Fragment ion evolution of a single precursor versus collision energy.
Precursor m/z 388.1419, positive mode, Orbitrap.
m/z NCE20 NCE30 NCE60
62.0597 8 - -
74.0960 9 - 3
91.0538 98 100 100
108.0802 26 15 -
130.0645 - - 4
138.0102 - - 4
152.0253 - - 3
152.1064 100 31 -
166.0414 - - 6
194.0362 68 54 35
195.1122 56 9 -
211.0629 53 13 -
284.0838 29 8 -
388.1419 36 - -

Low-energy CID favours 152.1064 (C9H14NO+), whereas high-energy CID favours 91.0538 (C7H7+).
Which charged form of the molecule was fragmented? [M+H]+
Annotate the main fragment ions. 211.0629 C10H12ClN2O+, 195.1122 C10H15N2O2+, 194.0362 C10H9ClNO+, 152.1064 C9H14NO+, 108.0802 C7H10N+, 91.0538 C7H7+
Formula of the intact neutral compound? C20H22ClN3O3
Structural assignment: O=C(NC1CC(=O)N(c2ccc(Cl)cc2)C1)N(CCO)Cc1ccccc1
